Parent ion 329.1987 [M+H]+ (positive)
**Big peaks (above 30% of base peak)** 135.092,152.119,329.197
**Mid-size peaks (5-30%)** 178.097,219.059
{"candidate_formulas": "C17H29ClN2O2 (-1.0 ppm), C18H24N4O2 (+4.6 ppm), C15H28N4O2S (-5.7 ppm), C13H25ClN8 (+7.2 ppm), C13H24F4N4O (+8.5 ppm); 28 CHNOPSFCl formulas within 10 ppm", "formula": "C18H24N4O2", "fragments": "178.097 C9H12N3O+, 152.119 C8H14N3+, 135.092 C8H11N2+", "smiles": "CCCOc1cccc(NC(=O)NCc2cn3c(n2)CCCC3)c1", "instrument": "Bruker timsTOF Pro 2", "collision_energy": "20 eV", "ccs": "191.6"}
